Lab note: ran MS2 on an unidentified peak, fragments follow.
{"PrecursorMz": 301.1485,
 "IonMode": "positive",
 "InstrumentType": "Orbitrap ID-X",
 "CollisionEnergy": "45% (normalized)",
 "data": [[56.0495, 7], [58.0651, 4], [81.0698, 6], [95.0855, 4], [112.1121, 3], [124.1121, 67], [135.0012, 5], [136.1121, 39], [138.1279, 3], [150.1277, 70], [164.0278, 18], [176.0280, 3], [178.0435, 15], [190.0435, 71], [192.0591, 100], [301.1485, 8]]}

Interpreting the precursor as [M+H]+ gives M = 301.1485 - 1.0073, i.e. 300.1412 Da.
15 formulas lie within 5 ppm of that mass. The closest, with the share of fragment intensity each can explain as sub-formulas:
C16H20N4S +1.2 ppm, 100%
C15H22ClFN2O +2.5 ppm, 91%
C13H21FN4OS -2.6 ppm, 82%
Best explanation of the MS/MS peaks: C16H20N4S (+1.2 ppm, RDBE 9).
Breaking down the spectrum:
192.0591 C9H10N3S+, loss of C7H11N
190.0435 C9H8N3S+, loss of C7H13N
178.0435 C8H8N3S+, loss of C8H13N
164.0278 C7H6N3S+, loss of C9H15N
150.1277 C10H16N+, loss of C6H5N3S
136.1121 C9H14N+, loss of C7H7N3S
124.1121 C8H14N+, loss of C8H7N3S
81.0698 C6H9+, loss of C10H12N4S
56.0495 C3H6N+, loss of C13H15N3S
Product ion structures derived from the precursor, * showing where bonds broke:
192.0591 *C1CN(c2ncnc3sccc23)C1
190.0435 *C1CN(c2ncnc3sccc23)C1
178.0435 *CN(C*)c1ncnc2sccc12
150.1277 *CC(C*)N1CC2CCCC2C1
What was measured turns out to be c1nc(N2CC(N3CC4CCCC4C3)C2)c2ccsc2n1, i.e. C16H20N4S.
